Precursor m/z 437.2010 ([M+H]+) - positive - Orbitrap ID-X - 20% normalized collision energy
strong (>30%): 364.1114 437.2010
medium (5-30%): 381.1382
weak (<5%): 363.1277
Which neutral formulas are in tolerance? C24H28N4O2S (+1.0 ppm), C13H25FN10O6 (-1.2 ppm), C15H28F4N4O6 (-1.8 ppm), C16H33FO12 (-4.3 ppm); 90 CHNOPSFCl formulas within 5 ppm. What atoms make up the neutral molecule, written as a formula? C24H28N4O2S. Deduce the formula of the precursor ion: C24H29N4O2S+. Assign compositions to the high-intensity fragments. 381.1382 C20H21N4O2S+, 364.1114 C20H18N3O2S+. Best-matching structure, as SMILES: c1cc(CNC(=O)c2ccc(-n3ccnc3SCC(=O)NC(C)(C)C)cc2)ccc1C.
